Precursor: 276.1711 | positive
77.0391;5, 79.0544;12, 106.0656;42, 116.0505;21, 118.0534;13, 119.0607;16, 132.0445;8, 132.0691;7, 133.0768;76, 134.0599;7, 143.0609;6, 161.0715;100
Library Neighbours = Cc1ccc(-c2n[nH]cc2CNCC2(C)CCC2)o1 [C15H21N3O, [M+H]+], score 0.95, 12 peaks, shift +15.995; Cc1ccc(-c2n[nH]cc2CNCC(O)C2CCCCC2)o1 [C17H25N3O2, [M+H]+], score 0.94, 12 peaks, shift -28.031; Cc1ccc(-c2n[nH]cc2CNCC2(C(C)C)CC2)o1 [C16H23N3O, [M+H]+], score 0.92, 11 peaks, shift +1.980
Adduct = [M+H]+
Neutral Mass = 275.1634
Candidate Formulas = C8H21N9S (-0.9 ppm), C15H21N3O2 (+1.6 ppm), C12H22FN3O3 (-2.5 ppm), C14H26ClNO2 (-5.0 ppm), C10H21F4N3O (+6.4 ppm); 8 CHNOPSFCl formulas within 10 ppm
Formula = C15H21N3O2
Groups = secondary amine, furan, pyrazole
Smiles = C1CCOCC1CNCc1c[nH]nc1-c1ccc(C)o1
Name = {[3-(5-methylfuran-2-yl)-1H-pyrazol-4-yl]methyl}[(oxan-3-yl)methyl]amine
Instrument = Bruker timsTOF Pro 2
Collision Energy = 40 eV
Ccs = 162.2
